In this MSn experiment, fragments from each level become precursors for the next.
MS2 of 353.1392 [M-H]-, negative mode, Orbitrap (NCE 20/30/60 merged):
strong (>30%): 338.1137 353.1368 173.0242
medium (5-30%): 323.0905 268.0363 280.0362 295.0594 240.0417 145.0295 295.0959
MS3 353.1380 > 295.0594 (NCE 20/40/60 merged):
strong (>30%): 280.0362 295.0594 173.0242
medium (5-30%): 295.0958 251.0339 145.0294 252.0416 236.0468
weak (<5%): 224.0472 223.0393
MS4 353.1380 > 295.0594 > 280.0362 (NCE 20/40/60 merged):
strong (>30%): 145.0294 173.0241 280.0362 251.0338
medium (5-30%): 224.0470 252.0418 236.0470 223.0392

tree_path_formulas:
C21H21O5- -(C4H10)-> C17H11O5- -(CH3)-> C16H8O5-
Molecular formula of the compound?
C21H22O5
Metabolite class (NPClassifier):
Shikimates and Phenylpropanoids; Isoflavonoids; 2-arylbenzofurans
Tentative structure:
COc1cc2oc(-c3ccc(O)cc3O)cc2c(OC)c1CC=C(C)C
Name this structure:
Gancaonin I
Natural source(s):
Glycyrrhiza uralensis
